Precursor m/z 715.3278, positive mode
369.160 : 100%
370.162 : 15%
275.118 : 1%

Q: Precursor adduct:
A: [2M+Na]+
Q: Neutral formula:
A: C19H23FN2O3
Q: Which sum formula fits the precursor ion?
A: C38H46F2N4NaO6+
Q: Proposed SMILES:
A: Cc1ccc(CN(CCN(C)C)C(=O)C2Cc3cc(F)ccc3O2)o1
Q: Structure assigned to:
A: N-[2-(dimethylamino)ethyl]-5-fluoro-N-[(5-methylfuran-2-yl)methyl]-2,3-dihydro-1-benzofuran-2-carboxamide
Q: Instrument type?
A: Bruker timsTOF Pro 2
Q: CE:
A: stepped 20/40/60 eV
Q: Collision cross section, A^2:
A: 260.9
